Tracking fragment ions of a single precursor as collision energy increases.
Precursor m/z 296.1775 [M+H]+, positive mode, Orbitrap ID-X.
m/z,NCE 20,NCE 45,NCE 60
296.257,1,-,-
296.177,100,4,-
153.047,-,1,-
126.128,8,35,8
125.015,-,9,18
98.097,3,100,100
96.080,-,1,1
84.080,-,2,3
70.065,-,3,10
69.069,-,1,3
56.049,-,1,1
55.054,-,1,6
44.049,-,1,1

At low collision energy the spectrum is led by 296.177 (C17H27ClNO+); at high energy, 98.097 (C6H12N+) takes over.
Q: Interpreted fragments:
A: 126.128 C8H16N+; 125.015 C7H6Cl+; 98.097 C6H12N+; 70.065 C4H8N+
Q: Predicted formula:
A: C17H26ClNO
Q: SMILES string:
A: C(COCCCN1CCCCC1)Cc1ccc(Cl)cc1
Q: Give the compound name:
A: Pitolisant
